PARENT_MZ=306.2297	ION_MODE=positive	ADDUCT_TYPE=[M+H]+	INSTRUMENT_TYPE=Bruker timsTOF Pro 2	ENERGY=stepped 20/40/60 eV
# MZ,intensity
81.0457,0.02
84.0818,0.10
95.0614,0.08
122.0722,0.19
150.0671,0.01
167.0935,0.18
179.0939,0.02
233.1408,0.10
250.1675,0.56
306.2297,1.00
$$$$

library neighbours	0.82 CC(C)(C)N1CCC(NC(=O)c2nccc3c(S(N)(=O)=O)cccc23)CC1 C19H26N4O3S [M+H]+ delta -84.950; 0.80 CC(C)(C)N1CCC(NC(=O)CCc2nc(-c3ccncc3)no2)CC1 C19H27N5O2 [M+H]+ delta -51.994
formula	C16H27N5O
smiles	CNc1nc(C)cc(C(=O)NC2CCN(C(C)(C)C)CC2)n1
